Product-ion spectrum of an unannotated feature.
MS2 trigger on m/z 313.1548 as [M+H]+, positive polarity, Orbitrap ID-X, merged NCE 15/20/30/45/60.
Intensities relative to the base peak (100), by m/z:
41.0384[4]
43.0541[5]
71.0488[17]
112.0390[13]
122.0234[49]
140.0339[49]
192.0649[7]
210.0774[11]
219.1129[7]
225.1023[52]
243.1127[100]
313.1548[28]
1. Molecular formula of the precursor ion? C18H21N2O3+
2. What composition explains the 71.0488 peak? C4H7O+
3. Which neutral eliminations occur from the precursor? C4H8O2 (C4H8O2) to 225.1023
4. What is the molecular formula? C18H20N2O3
5. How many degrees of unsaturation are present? 10
6. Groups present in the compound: amide; benzene ring; pyridine
7. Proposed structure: Cc1ccc(NC(=O)c2cccnc2OC2CCOC2)cc1C
8. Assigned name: N-(3,4-dimethylphenyl)-2-(oxolan-3-yloxy)pyridine-3-carboxamide
